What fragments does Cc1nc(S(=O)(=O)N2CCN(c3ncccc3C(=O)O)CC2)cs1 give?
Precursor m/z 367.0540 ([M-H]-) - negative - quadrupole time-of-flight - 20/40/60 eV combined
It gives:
	92.051 [83]
	93.046 [95]
	98.008 [22]
	117.046 [29]
	119.061 [531]
	202.996 [30]
	218.077 [23]
	226.066 [201]
	259.102 [21]
	323.065 [1000]
	367.054 [87]
CCS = 179.9
